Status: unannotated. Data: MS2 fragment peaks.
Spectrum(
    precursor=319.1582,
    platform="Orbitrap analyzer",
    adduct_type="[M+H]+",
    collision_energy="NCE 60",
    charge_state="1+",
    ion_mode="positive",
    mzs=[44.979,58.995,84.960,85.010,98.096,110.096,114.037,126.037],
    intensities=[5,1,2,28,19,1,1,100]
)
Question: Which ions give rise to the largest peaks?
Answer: 126.037 C6H8NS+; 98.096 C6H12N+
Question: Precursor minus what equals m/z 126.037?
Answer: C10H15N3O
Question: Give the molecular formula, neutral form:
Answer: C16H22N4OS
Question: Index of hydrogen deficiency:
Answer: 8
Question: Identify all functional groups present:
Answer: tertiary amine; piperidine; thiazole
Question: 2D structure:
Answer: Cc1nc(C)c(CN2CCC(COc3cnccn3)CC2)s1
